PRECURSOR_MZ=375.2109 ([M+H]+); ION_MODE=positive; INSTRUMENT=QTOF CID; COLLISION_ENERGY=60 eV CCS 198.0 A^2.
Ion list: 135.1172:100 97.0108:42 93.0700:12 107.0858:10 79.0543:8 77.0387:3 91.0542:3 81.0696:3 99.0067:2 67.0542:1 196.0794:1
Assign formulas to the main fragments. 135.1172 C10H15+; 107.0858 C8H11+; 97.0108 C5H5S+; 93.0700 C7H9+; 79.0543 C6H7+
Assigned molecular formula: C21H30N2O2S
RDB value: 8
Functional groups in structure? amide; thiophene
What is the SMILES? CN(Cc1ccsc1)C(=O)CCCNC(=O)C12CC3CC(CC(C3)C1)C2
